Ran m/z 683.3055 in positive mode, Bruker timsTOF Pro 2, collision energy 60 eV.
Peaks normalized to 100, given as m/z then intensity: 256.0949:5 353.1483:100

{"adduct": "[2M+Na]+", "formula": "C18H22N2O4", "smiles": "O=C(O)C1CCN(C(=O)CCCN2C(=O)CCc3ccccc32)C1"}
